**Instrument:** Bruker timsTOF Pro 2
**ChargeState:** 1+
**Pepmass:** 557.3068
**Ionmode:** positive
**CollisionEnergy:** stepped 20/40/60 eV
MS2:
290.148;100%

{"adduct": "[2M+Na]+", "formula": "C13H21N3O3", "precursor_ion": "C26H42N6NaO6+", "fragments": "290.148 C13H21N3NaO3+"}
